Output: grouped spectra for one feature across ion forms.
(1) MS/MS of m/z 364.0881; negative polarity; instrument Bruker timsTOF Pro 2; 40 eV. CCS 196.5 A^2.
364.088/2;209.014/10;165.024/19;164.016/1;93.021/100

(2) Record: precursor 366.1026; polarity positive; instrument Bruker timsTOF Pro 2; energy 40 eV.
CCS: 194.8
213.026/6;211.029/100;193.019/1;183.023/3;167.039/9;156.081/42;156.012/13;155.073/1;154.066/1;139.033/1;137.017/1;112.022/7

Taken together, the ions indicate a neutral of 365.0954 from 364.0881 as [M-H]-, 365.0953 from 366.1026 as [M+H]+.
{"formula": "C18H15N5O2S", "fragments": "from the [M-H]- precursor, 209.014 C7H5N4O2S-; 165.024 C6H5N4S-", "smiles": "Cc1nc(-c2nnc[nH]2)sc1C(=O)OC(C)c1cnc2ccccc2c1"}
